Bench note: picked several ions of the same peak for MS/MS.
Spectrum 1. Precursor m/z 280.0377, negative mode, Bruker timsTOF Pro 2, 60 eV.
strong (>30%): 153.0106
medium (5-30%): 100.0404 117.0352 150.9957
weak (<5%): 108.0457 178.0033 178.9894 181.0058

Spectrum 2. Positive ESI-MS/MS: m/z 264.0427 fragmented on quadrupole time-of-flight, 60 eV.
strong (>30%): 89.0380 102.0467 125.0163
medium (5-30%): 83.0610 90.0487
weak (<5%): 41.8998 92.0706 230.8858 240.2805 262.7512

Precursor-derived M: 281.0450 from 280.0377 as [M-H]-; 281.0460 from 264.0427 as [M+H-H2O]+.
FORMULA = C13H12ClNO4
FRAGMENTS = from the [M+H-H2O]+ precursor, 125.0163 C7H6Cl+; 102.0467 C8H6+; 89.0380 C7H5+
SMILES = O=C(NC1(C(=O)O)CC1)C1Cc2cc(Cl)ccc2O1
